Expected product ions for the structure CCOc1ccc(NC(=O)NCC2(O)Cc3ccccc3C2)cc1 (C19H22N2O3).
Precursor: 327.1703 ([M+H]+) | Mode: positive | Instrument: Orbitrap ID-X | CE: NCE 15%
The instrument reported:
129.070; 20%
146.096; 33%
164.107; 16%
193.097; 100%
309.160; 81%
327.170; 31%
